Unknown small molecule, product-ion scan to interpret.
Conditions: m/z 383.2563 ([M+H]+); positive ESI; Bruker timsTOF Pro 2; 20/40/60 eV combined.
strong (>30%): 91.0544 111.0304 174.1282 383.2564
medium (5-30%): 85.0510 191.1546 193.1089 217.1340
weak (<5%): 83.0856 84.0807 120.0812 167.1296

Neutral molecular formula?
C21H30N6O
Output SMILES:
O=C(NCC1CCCN1Cc1ccccc1)Nc1ncn(C2CCCCC2)n1
Name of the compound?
3-[(1-benzylpyrrolidin-2-yl)methyl]-1-(1-cyclohexyl-1H-1,2,4-triazol-3-yl)urea
